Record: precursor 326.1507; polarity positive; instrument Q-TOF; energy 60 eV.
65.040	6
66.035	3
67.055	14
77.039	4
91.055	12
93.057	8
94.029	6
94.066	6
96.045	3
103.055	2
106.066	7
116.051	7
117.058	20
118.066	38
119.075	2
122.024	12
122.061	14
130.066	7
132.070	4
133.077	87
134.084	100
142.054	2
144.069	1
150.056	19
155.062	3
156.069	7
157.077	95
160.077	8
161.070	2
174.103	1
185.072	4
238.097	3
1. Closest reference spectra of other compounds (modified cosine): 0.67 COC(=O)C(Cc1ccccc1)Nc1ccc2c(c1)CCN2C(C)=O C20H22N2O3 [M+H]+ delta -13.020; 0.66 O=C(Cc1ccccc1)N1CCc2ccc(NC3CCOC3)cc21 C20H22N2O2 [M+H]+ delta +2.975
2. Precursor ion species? [M+H]+
3. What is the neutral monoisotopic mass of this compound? 325.1426
4. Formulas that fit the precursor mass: C10H21ClFN7O2 (+1.5 ppm), C18H19N3O3 (+2.4 ppm), C15H26ClF2NS (-2.6 ppm), C13H19F4N3O2 (+6.4 ppm), C16H18F3N3O (+9.9 ppm); 39 CHNOPSFCl formulas within 10 ppm
5. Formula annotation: C18H19N3O3
6. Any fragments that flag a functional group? 91.055 = benzyl/tropylium
7. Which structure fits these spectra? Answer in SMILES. c1cc(NC(=O)c2coc(C3CCC3)n2)cc2c1N(C(C)=O)CC2
